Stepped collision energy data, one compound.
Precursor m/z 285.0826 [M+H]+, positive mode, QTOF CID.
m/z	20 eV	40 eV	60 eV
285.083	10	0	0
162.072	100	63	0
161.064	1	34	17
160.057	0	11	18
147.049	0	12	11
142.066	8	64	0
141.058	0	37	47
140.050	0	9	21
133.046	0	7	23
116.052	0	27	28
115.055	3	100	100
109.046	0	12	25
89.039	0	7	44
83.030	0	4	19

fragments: 109.046 C7H6F+
formula: C11H13FN4O2S
smiles: Cc1cccc(F)c1-n1cc(CNS(C)(=O)=O)nn1
name: N-{[1-(2-fluoro-6-methylphenyl)-1H-1,2,3-triazol-4-yl]methyl}methanesulfonamide
